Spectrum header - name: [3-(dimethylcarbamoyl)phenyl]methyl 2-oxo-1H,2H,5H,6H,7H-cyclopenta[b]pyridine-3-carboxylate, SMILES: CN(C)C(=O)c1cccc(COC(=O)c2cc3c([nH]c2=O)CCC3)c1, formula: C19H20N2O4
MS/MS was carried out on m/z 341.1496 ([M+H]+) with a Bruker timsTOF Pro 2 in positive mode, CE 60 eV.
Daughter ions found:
>30%: 91.055 [C7H7+] / 119.050 [C8H7O+]
5-30%: 134.061 [C8H8NO+] / 162.056 [C9H8NO2+]
<5%: 79.055 [C6H7+] / 89.040 [C7H5+] / 90.047 [C7H6+]
